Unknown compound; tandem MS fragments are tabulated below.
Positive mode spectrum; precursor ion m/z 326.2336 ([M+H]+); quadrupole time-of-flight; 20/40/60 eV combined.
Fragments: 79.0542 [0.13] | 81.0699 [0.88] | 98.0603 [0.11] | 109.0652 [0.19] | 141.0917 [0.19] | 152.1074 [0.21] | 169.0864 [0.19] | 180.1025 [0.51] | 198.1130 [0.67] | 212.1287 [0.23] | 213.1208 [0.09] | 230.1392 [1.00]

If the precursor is [M+H]+, then M = 326.2336 - 1.0073 = 325.2263 Da.
10 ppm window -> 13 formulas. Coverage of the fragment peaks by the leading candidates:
C11H31N7O2S +1.0 ppm, 48%
C18H31NO4 +3.1 ppm, 98%
C16H33F2NOS +3.8 ppm, 48%
C19H32FNS +7.3 ppm, 46%
Note: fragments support C18H31NO4 best. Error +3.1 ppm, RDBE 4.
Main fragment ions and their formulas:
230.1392 C11H20NO4+, loss of C7H12
212.1287 C11H18NO3+, loss of C7H14O
198.1130 C10H16NO3+, loss of C8H16O
180.1025 C10H14NO2+, loss of C8H18O2
169.0864 C9H13O3+, loss of C9H19NO
152.1074 C9H14NO+, loss of C9H18O3
141.0917 C8H13O2+, loss of C10H19NO2
109.0652 C7H9O+, loss of C11H23NO3
81.0699 C6H9+, loss of C12H23NO4
Proposed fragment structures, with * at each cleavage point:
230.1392 *OCCNC(=O)C1CCC(C(=O)OC)CC1
212.1287 *CCNC(=O)C1CCC(C(=O)OC)CC1
198.1130 *CNC(=O)C1CCC(C(=O)OC)CC1
180.1025 *CCNC(=O)C1CCC(C(*)=O)CC1
This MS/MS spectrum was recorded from C(=O)(OC)C1CCC(C(=O)NCCOC2CCCCCC2)CC1, which has the formula C18H31NO4.
